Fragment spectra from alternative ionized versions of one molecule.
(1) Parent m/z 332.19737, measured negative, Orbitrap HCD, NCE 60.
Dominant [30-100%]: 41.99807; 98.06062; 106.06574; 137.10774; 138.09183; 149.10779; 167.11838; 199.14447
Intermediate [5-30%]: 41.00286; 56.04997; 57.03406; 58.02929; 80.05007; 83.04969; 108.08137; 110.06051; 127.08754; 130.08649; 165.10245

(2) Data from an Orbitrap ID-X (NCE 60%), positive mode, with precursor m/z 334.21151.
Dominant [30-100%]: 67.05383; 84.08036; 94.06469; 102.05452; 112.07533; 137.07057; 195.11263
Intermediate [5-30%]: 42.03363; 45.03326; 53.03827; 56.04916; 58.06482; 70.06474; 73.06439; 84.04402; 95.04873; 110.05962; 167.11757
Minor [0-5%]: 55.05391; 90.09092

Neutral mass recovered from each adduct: 333.2046 from 332.19737 as [M-H]-; 333.2042 from 334.21151 as [M+H]+.
Empirical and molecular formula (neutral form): C18H27N3O3
Fragmentation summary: from the [M+H]+ precursor, 137.07057 C7H9N2O+, 102.05452 C4H8NO2+, 94.06469 C6H8N+, 84.08036 C5H10N+, 67.05383 C5H7+
Suggested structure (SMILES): COCC(C)NC(=O)C1CCCN(C(=O)Nc2cccc(C)c2)C1
